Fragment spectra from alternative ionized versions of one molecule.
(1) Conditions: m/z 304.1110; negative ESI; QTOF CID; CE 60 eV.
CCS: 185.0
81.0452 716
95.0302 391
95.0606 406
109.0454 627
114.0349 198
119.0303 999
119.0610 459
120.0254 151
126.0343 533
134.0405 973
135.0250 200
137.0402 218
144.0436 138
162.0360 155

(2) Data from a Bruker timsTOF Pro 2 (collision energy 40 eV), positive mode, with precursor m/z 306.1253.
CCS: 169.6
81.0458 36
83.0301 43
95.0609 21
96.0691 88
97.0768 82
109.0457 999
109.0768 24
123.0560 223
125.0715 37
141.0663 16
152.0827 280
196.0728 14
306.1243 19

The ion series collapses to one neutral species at 305.1183 from 304.1110 as [M-H]-; 305.1180 from 306.1253 as [M+H]+.
FORMULA	C15H16FN3O3
FRAGMENTS	from the [M+H]+ precursor, 109.0457 C7H6F+, 97.0768 C5H9N2+, 96.0691 C5H8N2+
SMILES	Cc1cc(C(=O)N(CC(=O)O)Cc2ccc(F)cc2)n(C)n1
